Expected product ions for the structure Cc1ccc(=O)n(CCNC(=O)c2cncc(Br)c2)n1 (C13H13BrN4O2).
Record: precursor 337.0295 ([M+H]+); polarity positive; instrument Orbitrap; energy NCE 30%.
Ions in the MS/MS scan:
111.0550 / 167, 137.0707 / 167, 183.9393 / 54, 189.0658 / 32, 226.9816 / 999
